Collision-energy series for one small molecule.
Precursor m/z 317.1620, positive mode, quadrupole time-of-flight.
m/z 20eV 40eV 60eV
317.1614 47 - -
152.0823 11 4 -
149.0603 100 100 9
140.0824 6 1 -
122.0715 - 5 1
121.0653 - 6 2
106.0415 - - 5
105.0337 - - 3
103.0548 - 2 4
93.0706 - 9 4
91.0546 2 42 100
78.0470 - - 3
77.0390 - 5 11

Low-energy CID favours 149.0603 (C9H9O2+), whereas high-energy CID favours 91.0546 (C7H7+).
adduct: [M+H]+
fragments: 152.0823 C7H10N3O+; 149.0603 C9H9O2+; 91.0546 C7H7+; 77.0390 C6H5+
formula: C16H20N4O3
smiles: COc1cccc(C(=O)NCC2CCOC2c2ncn[nH]2)c1C
